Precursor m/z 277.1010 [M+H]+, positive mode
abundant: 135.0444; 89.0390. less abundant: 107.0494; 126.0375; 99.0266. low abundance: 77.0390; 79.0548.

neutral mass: 276.0932
candidate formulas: C8H15F3N2O5 (+1.5 ppm), C14H16N2O2S (+1.7 ppm), C9H17ClN6S (+4.8 ppm), C14H13FN2O3 (+9.8 ppm); 36 CHNOPSFCl formulas within 10 ppm
formula: C14H16N2O2S
smiles: CCc1cnc(CNC(=O)c2cccc(CO)c2)s1
instrument: Bruker timsTOF Pro 2
collision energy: 40 eV
ccs: 169.0
